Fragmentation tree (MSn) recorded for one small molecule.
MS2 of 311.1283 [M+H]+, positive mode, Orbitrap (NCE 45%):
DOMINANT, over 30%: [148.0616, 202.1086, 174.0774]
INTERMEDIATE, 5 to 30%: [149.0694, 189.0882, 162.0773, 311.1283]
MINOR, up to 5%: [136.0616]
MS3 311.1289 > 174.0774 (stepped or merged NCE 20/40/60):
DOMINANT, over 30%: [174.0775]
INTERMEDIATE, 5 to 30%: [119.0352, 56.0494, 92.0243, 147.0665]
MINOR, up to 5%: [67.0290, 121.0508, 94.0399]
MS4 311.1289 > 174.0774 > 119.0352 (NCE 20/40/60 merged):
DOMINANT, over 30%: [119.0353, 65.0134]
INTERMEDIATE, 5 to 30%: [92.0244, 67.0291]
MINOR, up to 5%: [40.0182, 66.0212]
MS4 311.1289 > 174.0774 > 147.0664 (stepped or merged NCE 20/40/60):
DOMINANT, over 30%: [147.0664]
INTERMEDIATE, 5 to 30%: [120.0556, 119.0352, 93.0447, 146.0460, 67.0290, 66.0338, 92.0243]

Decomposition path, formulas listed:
C12H19N6O2S+ -(C4H11NO2S)-> C8H8N5+ -(C3H5N)-> C5H3N4+
C12H19N6O2S+ -(C4H11NO2S)-> C8H8N5+ -(CHN)-> C7H7N4+
Identify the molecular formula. C12H18N6O2S. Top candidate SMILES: CCS(=O)(=O)NC1CCN(c2ncnc3nc[nH]c23)CC1.
